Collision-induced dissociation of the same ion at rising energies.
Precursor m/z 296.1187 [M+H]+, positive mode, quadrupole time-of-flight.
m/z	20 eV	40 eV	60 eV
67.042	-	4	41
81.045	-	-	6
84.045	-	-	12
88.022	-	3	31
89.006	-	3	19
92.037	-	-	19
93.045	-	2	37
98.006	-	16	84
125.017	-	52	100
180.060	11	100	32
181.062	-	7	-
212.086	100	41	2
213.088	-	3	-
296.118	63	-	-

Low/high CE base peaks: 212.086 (C9H14N3OS+) / 125.017 (C5H5N2S+).
1. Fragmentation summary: 212.086 C9H14N3OS+; 180.060 C8H10N3S+; 125.017 C5H5N2S+; 98.006 C4H4NS+; 93.045 C5H5N2+; 92.037 C5H4N2+; 84.045 C4H6NO+; 67.042 C4H5N+
2. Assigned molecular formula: C12H17N5O2S
3. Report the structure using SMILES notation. CCc1nsc(N2CC(OC)CC2c2nnc(C)o2)n1
4. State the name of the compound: 2-[(2R,4S)-1-(3-ethyl-1,2,4-thiadiazol-5-yl)-4-methoxypyrrolidin-2-yl]-5-methyl-1,3,4-oxadiazole
